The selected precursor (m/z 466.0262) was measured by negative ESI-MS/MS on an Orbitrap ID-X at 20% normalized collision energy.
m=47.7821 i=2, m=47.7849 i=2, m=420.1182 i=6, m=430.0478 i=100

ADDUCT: [M+Cl]-
FORMULA: C17H10F9NO2
FRAGMENTS: 430.0478 C17H9F9NO2-
SMILES: O=C(Nc1ccc(C(O)(C(F)(F)F)C(F)(F)F)cc1)c1ccc(C(F)(F)F)cc1
